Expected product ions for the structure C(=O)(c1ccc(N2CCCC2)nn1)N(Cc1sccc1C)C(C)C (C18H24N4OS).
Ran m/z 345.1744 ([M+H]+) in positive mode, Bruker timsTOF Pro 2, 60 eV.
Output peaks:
TALL [>30%] at m/z 111.0271 [C6H7S+].
MEDIUM [5-30%] at m/z 67.0545 77.0389 120.0816 148.0800 176.0820 [C9H10N3O+] 219.1240 [C11H15N4O+].
SHORT [<5%] at m/z 113.0231.
